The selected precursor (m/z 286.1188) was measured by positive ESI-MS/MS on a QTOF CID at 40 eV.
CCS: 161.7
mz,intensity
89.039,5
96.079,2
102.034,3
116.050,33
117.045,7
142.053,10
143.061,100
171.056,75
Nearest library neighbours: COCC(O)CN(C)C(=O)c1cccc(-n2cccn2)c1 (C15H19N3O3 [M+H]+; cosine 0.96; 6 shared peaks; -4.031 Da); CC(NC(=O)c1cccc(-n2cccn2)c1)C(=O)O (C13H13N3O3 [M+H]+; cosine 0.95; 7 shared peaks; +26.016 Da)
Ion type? [M+H]+
Neutral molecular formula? C15H15N3O3
Major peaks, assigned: 171.056 C10H7N2O+; 143.061 C9H7N2+; 142.053 C9H6N2+; 116.050 C8H6N+; 89.039 C7H5+
Unsaturation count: 10
Detected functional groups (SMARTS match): carboxylic acid, amide, benzene ring, pyrrolidine, pyrazole
Structural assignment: O=C(O)C1CCCN1C(=O)c1cccc(-n2cccn2)c1
